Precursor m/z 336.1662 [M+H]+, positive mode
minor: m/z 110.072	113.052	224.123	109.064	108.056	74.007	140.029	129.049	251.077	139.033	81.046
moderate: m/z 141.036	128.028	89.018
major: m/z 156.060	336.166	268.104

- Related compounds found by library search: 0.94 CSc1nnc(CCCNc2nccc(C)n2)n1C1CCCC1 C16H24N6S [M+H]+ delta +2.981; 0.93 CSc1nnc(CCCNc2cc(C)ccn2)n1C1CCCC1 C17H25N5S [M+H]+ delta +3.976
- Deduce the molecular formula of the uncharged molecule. C16H22FN5S
- Label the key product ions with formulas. 268.104 C11H15FN5S+; 156.060 C6H10N3S+; 141.036 C5H7N3S+; 128.028 C4H6N3S+; 113.052 C5H6FN2+
- Structure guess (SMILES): C(CNc1ncccc1F)Cc1nnc(SC)n1C1CCCC1
- Instrument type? Bruker timsTOF Pro 2
- Which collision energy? stepped 20/40/60 eV
- Collision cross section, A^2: 178.2
